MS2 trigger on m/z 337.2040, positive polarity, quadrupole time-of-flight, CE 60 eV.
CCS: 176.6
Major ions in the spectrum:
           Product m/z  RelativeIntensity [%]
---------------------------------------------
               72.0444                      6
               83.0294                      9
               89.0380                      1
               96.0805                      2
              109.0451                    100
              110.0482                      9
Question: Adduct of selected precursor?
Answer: [M+H]+
Question: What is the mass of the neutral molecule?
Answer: 336.1962
Question: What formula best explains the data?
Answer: C17H25FN4O2
Question: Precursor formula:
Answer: C17H26FN4O2+
Question: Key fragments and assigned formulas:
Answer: 109.0451 C7H6F+; 72.0444 C3H6NO+
Question: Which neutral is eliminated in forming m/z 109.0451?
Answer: C10H20N4O2
Question: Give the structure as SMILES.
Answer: NC(=O)CCNC(=O)NCC1CCN(Cc2ccccc2F)CC1
